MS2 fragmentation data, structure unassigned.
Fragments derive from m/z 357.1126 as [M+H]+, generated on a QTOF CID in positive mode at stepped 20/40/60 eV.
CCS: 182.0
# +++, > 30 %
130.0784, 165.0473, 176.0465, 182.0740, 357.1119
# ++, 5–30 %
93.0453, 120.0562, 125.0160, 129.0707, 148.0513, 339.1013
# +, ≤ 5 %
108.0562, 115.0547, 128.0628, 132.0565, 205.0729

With [M+H]+ as the ion type, we get M = 357.1126 - 1.0073 = 356.1053.
Mass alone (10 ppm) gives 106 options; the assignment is C18H17ClN4O2, error +3.7 ppm, RDBE 12.
Annotated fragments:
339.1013 C18H16ClN4O+, loss of water (H2O)
182.0740 C10H13ClN+, loss of C8H5N3O2
165.0473 C10H10Cl+, loss of C8H8N4O2
148.0513 C7H6N3O+, loss of C11H12ClNO
132.0565 C7H6N3+, loss of C11H12ClNO2
130.0784 C10H10+, loss of C8H8ClN4O2
129.0707 C10H9+, loss of C8H9ClN4O2
125.0160 C7H6Cl+, loss of C11H12N4O2; chlorobenzyl
120.0562 C6H6N3+, loss of C12H12ClNO2
Putative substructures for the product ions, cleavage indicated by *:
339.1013 *c1c(C(=O)N2CCCC2c2ccc(Cl)cc2)cnc2c1cnn2C
182.0740 *N1CCCC1c1ccc(Cl)cc1
165.0473 *CCCC(*)c1ccc(Cl)cc1
148.0513 *c1cnc2c(cnn2C)c1O
The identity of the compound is Cn1ncc2c(O)c(C(=O)N3CCCC3c3ccc(Cl)cc3)cnc21, formula C18H17ClN4O2.
